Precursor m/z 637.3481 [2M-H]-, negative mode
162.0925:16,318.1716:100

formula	C18H25NO4
fragments	318.1716 C18H24NO4-; 162.0925 C10H12NO-
groups	carboxylic acid; amide; benzene ring
smiles	CC(C)c1ccccc1C(=O)NCC(C(=O)O)C1CCOCC1
instrument	Bruker timsTOF Pro 2
collision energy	20/40/60 eV combined
ccs	249.9
